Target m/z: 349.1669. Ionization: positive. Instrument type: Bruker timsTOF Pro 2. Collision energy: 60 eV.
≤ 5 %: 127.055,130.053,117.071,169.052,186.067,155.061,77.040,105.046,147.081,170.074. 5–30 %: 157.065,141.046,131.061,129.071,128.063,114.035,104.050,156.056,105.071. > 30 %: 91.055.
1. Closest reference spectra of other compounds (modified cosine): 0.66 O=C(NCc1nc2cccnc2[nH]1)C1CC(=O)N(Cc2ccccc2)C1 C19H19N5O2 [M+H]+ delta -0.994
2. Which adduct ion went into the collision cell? [M+H]+
3. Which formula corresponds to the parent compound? C20H20N4O2
4. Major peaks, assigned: 141.046 C9H5N2+; 129.071 C10H9+; 91.055 C7H7+
5. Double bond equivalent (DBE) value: 13
6. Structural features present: amide; benzene ring; pyrazole
7. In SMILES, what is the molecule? NC(=O)c1ccn(-c2ccc(NC(=O)CCCc3ccccc3)cc2)n1
